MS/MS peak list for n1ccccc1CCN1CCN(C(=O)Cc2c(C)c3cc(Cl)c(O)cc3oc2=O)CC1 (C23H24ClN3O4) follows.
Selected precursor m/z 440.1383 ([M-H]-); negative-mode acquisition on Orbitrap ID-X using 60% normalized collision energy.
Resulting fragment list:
158.036 22
186.031 120
193.005 30
194.012 22
208.999 24
220.999 456
222.007 999
235.015 349
248.994 207
278.021 33
320.067 89
335.078 25
